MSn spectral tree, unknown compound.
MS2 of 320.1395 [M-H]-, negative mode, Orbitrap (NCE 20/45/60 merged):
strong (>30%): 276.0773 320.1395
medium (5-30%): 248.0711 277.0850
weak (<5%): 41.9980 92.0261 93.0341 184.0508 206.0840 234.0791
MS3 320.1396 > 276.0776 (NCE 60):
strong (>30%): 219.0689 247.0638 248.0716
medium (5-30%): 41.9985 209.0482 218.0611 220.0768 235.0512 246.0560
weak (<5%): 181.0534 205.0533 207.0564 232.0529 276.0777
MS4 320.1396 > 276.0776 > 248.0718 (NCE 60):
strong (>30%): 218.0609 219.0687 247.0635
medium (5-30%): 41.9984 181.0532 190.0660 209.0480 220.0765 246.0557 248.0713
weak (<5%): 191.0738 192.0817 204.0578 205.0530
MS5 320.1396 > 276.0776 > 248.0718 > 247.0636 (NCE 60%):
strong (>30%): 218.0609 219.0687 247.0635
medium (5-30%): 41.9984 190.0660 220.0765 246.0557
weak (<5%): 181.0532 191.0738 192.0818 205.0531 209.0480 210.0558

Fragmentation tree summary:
C19H18N3O2- -(C3H8)-> C16H10N3O2- -(N2)-> C16H10NO2- -(H)-> C16H9NO2-
Formula: C19H19N3O2
Smiles: CC(C)Oc1ccc(C(=O)Nc2cccc(-c3ccn[nH]3)c2)cc1
